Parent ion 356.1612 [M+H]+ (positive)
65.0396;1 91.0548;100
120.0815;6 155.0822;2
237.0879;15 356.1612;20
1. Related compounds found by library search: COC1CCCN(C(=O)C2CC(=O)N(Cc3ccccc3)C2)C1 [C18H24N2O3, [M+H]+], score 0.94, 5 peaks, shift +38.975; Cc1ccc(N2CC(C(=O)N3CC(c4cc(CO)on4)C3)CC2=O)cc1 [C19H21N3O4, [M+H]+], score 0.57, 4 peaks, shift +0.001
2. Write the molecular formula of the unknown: C19H21N3O4
3. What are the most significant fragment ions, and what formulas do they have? 237.0879 C11H13N2O4+; 120.0815 C8H10N+; 91.0548 C7H7+
4. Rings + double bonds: 11
5. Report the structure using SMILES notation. O=C1CC(C(=O)N2CC(c3cc(CO)on3)C2)CN1Cc1ccccc1
6. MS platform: Bruker timsTOF Pro 2
7. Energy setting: 20/40/60 eV combined
8. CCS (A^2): 183.7
